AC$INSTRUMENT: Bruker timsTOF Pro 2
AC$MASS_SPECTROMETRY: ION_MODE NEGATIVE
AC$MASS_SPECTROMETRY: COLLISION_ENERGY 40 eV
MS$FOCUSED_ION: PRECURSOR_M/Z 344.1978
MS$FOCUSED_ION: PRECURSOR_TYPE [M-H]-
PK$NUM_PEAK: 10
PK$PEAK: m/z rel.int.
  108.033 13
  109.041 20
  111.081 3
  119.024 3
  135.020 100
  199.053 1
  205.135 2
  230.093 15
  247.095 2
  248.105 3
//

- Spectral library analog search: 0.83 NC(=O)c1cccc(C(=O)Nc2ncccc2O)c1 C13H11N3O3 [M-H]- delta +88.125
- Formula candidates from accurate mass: C19H27N3O3 (-0.5 ppm), C11H29ClFN7O2 (-1.3 ppm), C16H28FN3O4 (-3.8 ppm); 26 CHNOPSFCl formulas within 10 ppm
- Which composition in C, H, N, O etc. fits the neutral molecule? C19H27N3O3
- Fragment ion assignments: 230.093 C12H12N3O2-, 135.020 C6H3N2O2-, 109.041 C5H5N2O-
- Substructures: amide, lactam, pyridine
- Translate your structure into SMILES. CN1CCC(C(=O)Nc2ncccc2OCC2CCCCC2)CC1=O
